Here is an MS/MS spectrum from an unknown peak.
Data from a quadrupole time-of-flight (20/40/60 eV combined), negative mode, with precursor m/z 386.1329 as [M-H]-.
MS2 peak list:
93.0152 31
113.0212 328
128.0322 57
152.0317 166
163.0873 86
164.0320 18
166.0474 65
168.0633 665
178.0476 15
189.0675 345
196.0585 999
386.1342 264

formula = C20H19F2N3O3
smiles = O=C(NCCNC(=O)C1CCN(c2ccc(F)c(F)c2)C1=O)c1ccccc1
